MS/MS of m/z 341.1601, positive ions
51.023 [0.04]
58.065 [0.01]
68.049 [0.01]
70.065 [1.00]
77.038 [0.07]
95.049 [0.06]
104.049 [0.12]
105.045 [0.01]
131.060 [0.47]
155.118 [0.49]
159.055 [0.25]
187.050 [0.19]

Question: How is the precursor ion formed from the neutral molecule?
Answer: [M+H]+
Question: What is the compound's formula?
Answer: C18H20N4O3
Question: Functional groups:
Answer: amide; benzene ring; pyrrolidine
Question: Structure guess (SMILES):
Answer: O=C(NC1CC1)C1CCCN1C(=O)Cn1c(=O)cnc2ccccc21
Question: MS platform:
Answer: Orbitrap ID-X, MSn scans merged into one pseudo-MS2
Question: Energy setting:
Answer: merged NCE 15/20/40/60
